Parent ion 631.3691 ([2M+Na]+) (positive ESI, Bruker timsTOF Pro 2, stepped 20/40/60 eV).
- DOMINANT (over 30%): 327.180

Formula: C16H24N4O2
Fragments: 327.180 C16H24N4NaO2+
